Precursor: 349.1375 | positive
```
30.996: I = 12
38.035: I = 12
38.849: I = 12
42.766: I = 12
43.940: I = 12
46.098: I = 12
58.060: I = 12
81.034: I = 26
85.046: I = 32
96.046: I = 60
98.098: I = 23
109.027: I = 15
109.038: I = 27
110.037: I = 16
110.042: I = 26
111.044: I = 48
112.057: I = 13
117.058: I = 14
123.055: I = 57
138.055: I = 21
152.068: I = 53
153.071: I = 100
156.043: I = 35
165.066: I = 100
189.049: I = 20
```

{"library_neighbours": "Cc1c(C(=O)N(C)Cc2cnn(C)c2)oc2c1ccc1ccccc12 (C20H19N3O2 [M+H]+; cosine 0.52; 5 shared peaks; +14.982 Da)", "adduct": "[M+H]+", "formula": "C15H19F3N2O4", "groups": "amide; methoxy; piperidine; furan; trifluoromethyl", "smiles": "CC(=O)N1CC(NC(=O)c2ccc(COC)o2)CCC1C(F)(F)F", "name": "N-[1-acetyl-6-(trifluoromethyl)piperidin-3-yl]-5-(methoxymethyl)furan-2-carboxamide", "instrument": "Bruker timsTOF Pro 2", "collision_energy": "60 eV", "ccs": "187.9"}
